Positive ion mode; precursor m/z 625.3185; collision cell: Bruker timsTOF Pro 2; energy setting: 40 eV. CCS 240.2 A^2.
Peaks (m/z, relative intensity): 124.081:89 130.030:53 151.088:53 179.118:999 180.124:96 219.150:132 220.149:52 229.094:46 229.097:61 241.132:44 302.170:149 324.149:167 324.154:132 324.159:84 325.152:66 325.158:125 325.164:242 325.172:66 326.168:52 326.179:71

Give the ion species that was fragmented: [2M+Na]+. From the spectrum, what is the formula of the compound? C14H19N7O. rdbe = 9. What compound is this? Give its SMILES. O=C(NCC1CC1)C1CCCN(c2ccc3nnnn3n2)C1.
